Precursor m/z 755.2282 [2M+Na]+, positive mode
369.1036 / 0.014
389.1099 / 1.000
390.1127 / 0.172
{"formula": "C18H17F3N2O3", "rdbe": "10", "instrument": "Bruker timsTOF Pro 2", "collision_energy": "stepped 20/40/60 eV", "ccs": "268.2"}
